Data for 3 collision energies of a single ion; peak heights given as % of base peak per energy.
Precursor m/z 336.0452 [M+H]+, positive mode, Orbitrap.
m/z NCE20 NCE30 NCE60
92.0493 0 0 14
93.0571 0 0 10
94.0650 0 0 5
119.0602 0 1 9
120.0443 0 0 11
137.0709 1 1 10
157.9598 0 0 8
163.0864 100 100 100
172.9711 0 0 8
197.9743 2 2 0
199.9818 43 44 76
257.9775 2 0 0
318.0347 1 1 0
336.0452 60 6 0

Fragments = 199.9818 C6H7BrN3+, 163.0864 C9H11N2O+, 120.0443 C7H6NO+
Formula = C13H14BrN5O
Smiles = O=c1cc(C2CC2)ncn1CCNc1ncc(Br)cn1
